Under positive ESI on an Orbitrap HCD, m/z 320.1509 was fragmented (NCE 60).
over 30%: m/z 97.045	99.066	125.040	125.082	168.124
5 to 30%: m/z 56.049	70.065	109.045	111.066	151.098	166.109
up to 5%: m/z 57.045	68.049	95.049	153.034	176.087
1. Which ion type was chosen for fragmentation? [M+H]+
2. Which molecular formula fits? C15H18FN5O2
3. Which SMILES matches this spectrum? Cn1cnnc1N1CCN(C(C(=O)O)c2ccc(F)cc2)CC1
